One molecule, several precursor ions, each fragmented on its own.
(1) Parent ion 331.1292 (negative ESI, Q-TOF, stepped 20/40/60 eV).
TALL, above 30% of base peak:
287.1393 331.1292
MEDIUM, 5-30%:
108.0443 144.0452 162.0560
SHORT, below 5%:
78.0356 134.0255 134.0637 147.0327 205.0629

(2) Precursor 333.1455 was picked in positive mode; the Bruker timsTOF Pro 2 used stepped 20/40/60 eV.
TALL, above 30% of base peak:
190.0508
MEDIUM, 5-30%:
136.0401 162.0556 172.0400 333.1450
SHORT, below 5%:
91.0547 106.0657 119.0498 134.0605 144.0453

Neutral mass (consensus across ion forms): 332.1365 from 331.1292 as [M-H]-, 332.1382 from 333.1455 as [M+H]+
formula: C17H20N2O5
fragments: from the [M-H]- precursor, 287.1393 C16H19N2O3-; 162.0560 C9H8NO2-; 147.0327 C8H5NO2-; 144.0452 C9H6NO-; 108.0443 C6H6NO-
smiles: CC1Oc2c(cccc2C(=O)N2CC(C(=O)O)CCC2C)NC1=O
